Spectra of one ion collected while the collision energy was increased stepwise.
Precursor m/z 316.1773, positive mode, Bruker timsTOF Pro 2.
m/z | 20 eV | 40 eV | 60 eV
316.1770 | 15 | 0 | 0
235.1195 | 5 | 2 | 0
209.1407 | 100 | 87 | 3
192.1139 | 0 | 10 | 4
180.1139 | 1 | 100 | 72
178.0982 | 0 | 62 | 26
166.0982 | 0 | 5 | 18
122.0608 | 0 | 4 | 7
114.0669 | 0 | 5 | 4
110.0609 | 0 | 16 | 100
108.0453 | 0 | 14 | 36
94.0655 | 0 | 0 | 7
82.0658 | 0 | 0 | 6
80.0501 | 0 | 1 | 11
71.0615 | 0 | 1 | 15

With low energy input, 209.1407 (C10H17N4O+) is the prominent product ion; with high energy input, 110.0609 (C6H8NO+) is.
Question: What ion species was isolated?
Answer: [M+H]+
Question: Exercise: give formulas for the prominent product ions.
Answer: 209.1407 C10H17N4O+; 192.1139 C10H14N3O+; 180.1139 C9H14N3O+; 178.0982 C9H12N3O+; 166.0982 C8H12N3O+; 110.0609 C6H8NO+; 108.0453 C6H6NO+; 80.0501 C5H6N+
Question: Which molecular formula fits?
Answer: C16H21N5O2
Question: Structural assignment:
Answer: Cc1cc[nH]c1C(=O)N1CCC(c2cc(O)nc(N(C)C)n2)C1
